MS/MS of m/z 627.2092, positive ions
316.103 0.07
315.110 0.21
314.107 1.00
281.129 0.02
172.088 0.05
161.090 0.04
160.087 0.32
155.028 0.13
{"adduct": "[2M+H]+", "formula": "C15H15N5OS", "precursor_ion": "C30H31N10O2S2+", "smiles": "Cc1cc(O)nc(CSc2nnc(-c3ccccc3)n2C)n1", "name": "6-methyl-2-{[(4-methyl-5-phenyl-4H-1,2,4-triazol-3-yl)sulfanyl]methyl}pyrimidin-4-ol", "instrument": "Bruker timsTOF Pro 2", "collision_energy": "20/40/60 eV combined", "ccs": "233.2"}
